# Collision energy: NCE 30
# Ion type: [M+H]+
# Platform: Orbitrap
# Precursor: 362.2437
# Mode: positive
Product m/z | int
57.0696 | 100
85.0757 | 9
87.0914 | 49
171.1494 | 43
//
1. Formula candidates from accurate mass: C18H33F2N3S (+0.3 ppm), C20H31N3O3 (-0.3 ppm), C17H32FN3O4 (-3.5 ppm), C13H28FN9O2 (+3.9 ppm), C20H34ClF2N (+4.5 ppm); 11 CHNOPSFCl formulas within 5 ppm
2. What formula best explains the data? C20H31N3O3
3. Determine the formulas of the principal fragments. 171.1494 C9H19N2O+, 87.0914 C4H11N2+, 85.0757 C4H9N2+, 57.0696 C4H9+
4. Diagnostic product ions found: 57.0696 = butyl cation
5. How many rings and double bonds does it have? 7
6. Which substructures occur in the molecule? amide; methoxy; urea; benzene ring; piperazine
7. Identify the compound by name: 4-(2,2-dimethylpropanoyl)-N-[3-(3-methoxyphenyl)propyl]piperazine-1-carboxamide
8. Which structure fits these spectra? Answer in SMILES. COc1cccc(CCCNC(=O)N2CCN(C(=O)C(C)(C)C)CC2)c1
